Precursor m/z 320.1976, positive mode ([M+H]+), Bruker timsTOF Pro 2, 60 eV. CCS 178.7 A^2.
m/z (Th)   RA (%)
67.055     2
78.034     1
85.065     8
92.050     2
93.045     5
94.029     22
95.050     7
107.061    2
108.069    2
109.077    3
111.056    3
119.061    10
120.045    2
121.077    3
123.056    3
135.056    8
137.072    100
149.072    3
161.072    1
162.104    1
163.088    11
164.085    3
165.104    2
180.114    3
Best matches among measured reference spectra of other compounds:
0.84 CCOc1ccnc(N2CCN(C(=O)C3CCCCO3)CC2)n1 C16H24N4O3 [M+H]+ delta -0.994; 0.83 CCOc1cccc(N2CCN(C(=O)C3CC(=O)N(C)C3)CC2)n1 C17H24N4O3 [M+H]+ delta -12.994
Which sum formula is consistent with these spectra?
C17H25N3O3
Q: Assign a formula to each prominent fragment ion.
163.088 C9H11N2O+, 137.072 C7H9N2O+, 135.056 C7H7N2O+, 119.061 C7H7N2+, 95.050 C6H7O+, 94.029 C5H4NO+, 93.045 C5H5N2+, 85.065 C5H9O+
Can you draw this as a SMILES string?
C1CCC(O)(C(=O)N2CCN(c3cccc(OCC)n3)CC2)C1
